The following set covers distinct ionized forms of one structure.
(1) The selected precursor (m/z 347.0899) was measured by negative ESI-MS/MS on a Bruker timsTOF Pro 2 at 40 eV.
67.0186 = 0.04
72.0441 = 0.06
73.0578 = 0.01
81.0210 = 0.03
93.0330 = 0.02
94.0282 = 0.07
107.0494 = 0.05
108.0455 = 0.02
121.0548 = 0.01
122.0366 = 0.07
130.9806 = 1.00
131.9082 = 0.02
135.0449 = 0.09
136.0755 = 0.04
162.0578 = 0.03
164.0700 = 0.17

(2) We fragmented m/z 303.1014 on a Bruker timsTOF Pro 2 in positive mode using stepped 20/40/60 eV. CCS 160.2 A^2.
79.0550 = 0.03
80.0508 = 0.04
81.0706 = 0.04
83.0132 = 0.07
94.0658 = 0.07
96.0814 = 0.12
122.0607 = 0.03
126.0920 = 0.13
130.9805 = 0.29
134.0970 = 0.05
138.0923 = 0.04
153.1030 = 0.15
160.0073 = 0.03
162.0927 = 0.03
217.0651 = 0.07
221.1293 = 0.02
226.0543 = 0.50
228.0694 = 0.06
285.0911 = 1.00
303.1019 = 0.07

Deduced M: 302.0917 from 347.0899 as [M+HCOO]-; 302.0941 from 303.1014 as [M+H]+.
{"formula": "C12H18N2O5S", "fragments": "from the [M+H]+ precursor, 285.0911 C12H17N2O4S+, 226.0543 C10H12NO3S+, 153.1030 C8H13N2O+, 130.9805 C4H3O3S+, 126.0920 C7H12NO+", "smiles": "CNC(=O)CC1(O)CCCN(S(=O)(=O)c2ccco2)C1"}
